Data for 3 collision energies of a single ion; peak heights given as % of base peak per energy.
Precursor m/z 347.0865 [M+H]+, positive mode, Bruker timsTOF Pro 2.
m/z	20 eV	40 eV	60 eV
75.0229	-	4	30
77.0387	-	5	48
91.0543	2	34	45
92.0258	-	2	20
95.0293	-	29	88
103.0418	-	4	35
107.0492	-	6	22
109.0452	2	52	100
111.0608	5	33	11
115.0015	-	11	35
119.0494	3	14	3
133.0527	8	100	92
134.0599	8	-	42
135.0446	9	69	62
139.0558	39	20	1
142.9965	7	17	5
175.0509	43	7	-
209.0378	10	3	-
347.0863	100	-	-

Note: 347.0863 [C17H16FN2O3S+] is the top peak at low CE, replaced by 109.0452 [C7H6F+] once the energy is high.
Molecular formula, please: C17H15FN2O3S. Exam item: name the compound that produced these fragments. 2-{[2-(4-fluorophenoxy)ethyl]sulfanyl}-5-(4-methoxyphenyl)-1,3,4-oxadiazole. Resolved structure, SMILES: n1nc(-c2ccc(OC)cc2)oc1SCCOc1ccc(F)cc1.
